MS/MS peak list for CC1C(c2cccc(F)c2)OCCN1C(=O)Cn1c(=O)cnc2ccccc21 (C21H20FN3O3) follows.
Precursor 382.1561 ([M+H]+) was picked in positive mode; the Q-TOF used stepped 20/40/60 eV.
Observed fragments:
104.0507:2 109.0458:3[C7H6F+] 131.0614:40 133.0771:14 135.0614:2[C9H8F+] 159.0567:12 161.0727:5 187.0510:60 189.0668:2 196.1145:8[C11H15FNO+] 354.1616:2[C20H21FN3O2+] 382.1570:100[C21H21FN3O3+]
